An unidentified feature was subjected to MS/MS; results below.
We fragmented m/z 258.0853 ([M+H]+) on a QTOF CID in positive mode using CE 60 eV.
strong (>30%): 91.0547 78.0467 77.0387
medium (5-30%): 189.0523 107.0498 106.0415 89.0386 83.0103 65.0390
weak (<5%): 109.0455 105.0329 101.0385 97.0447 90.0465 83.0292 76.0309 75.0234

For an [M+H]+ ion, the uncharged species has mass 258.0853 - 1.0073 = 257.0780 Da.
Accurate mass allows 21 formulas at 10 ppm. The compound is C11H10F3N3O (+1.7 ppm, 7 rings plus double bonds).
Major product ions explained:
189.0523 C9H8F3O+, loss of C2H3N3
107.0498 C7H7O+, loss of C4H4F3N3
91.0547 C7H7+, loss of C4H4F3N3O; benzyl/tropylium
89.0386 C7H5+, loss of C4H6F3N3O
83.0103 C2H2F3+, loss of C9H9N3O
77.0387 C6H5+, loss of C5H6F3N3O; phenyl
65.0390 C5H5+, loss of C6H6F3N3O
It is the C11H10F3N3O compound drawn as FC(F)(F)COc1cccc(Cn2ccnn2)c1.
